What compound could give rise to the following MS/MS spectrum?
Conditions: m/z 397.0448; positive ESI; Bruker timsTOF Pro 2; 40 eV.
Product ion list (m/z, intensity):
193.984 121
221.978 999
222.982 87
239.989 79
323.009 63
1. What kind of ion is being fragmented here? [M+H]+
2. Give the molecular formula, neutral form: C17H17ClN2O3S2
3. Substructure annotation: ester, amide, thioether, benzene ring, thiazole, aryl chloride
4. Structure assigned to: ethyl 4-[2-(2-chlorophenyl)-1,3-thiazole-4-carbonyl]thiomorpholine-3-carboxylate
5. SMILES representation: CCOC(=O)C1CSCCN1C(=O)c1csc(-c2ccccc2Cl)n1
